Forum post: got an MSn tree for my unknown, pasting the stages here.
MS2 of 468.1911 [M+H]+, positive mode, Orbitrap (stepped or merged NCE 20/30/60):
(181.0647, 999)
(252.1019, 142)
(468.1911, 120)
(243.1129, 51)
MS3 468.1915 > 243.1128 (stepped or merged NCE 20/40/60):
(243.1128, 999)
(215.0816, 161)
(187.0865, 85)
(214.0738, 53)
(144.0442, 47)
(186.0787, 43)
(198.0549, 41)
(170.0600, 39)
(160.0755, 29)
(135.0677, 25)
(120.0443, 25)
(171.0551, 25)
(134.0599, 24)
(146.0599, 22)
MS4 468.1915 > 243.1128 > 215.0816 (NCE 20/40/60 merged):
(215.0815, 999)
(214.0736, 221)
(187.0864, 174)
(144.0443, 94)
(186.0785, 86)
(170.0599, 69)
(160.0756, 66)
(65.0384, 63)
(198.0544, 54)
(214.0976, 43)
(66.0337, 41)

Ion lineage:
C28H26N3O4+ -(C14H11NO2)-> C14H15N2O2+ -(C2H4)-> C12H11N2O2+
Which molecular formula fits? C28H25N3O4. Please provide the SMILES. CCOc1ccc(-c2ccc(=O)n(CCNC(=O)C3c4ccccc4Oc4ccccc43)n2)cc1.
